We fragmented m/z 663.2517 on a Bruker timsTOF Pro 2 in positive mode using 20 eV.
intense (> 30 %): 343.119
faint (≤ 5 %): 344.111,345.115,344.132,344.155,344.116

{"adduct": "[2M+Na]+", "formula": "C15H20N4O2S"}
